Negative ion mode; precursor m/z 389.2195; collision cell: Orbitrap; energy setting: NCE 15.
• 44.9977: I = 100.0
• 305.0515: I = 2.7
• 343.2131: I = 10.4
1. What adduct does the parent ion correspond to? [M+HCOO]-
2. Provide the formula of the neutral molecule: C19H28N4O2
3. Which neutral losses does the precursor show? CH2O2 (formic acid from the adduct) to 343.2131
4. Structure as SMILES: Cn1nc(C2CC2)cc1CNC(=O)C1CCCCC1N1CCCC1=O
